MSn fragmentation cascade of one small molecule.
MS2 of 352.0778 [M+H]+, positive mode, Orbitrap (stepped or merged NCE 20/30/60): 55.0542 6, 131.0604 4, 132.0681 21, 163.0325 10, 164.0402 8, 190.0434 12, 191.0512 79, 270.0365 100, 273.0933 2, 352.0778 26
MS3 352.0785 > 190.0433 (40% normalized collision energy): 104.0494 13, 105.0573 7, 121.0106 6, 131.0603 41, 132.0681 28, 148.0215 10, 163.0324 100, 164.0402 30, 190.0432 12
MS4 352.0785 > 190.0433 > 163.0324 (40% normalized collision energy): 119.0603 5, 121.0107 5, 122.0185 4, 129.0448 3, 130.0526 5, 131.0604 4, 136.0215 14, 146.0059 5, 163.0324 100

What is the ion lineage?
C15H18N3O3S2+ -(C6H10O3S)-> C9H8N3S+ -(CHN)-> C8H7N2S+
Molecular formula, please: C15H17N3O3S2
Canonical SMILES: C(=C)CCC(=O)Nc1nc(-c2ccc(NS(C)(=O)=O)cc2)cs1
Compound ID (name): N-[4-(4-methanesulfonamidophenyl)-1,3-thiazol-2-yl]pent-4-enamide
